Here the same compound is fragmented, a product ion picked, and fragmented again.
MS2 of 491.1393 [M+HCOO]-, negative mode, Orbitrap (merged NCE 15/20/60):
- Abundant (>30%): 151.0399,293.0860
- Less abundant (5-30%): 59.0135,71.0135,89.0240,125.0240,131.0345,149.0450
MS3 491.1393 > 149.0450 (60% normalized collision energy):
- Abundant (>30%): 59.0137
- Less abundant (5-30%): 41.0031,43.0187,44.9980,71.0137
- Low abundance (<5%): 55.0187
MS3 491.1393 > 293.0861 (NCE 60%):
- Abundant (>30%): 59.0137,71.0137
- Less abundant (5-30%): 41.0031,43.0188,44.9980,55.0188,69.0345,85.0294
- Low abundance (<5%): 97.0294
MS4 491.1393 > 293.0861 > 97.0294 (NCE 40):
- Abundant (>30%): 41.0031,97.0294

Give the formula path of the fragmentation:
C20H27O14- -(C15H18O9)-> C5H9O5-
C20H27O14- -(C9H10O5)-> C11H17O9- -(C6H12O7)-> C5H5O2-
Formula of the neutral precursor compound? C19H26O12. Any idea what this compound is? Gaultherin. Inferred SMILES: COC(=O)c1ccccc1OC1OC(COC2OCC(O)C(O)C2O)C(O)C(O)C1O. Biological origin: Paeonia tenuifolia, Paeonia anomala and others.
